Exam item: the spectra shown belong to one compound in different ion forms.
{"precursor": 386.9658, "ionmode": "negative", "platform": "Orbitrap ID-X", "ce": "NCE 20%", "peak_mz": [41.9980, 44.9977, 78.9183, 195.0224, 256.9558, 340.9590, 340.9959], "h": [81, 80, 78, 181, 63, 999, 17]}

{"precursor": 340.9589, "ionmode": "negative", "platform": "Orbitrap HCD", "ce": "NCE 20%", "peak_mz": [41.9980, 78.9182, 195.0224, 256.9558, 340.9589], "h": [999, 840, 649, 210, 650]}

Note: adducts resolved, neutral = 341.9676 from 386.9658 as [M+HCOO]-; 341.9662 from 340.9589 as [M-H]-.
1. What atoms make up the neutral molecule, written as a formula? C12H11BrN2O3S
2. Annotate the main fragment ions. from the [M+HCOO]- precursor, 340.9590 C12H10BrN2O3S-, 256.9558 C8H6BrN2O3-, 195.0224 C8H7N2O2S-, 78.9183 Br-, 41.9980 CNO-
3. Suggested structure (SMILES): O=C(NCCNC(=O)c1cccs1)c1ccc(Br)o1
